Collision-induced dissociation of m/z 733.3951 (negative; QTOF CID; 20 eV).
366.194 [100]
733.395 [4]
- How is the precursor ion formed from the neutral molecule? [2M-H]-
- MolecularFormula: C20H25N5O2
- Fragment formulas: 366.194 C20H24N5O2-
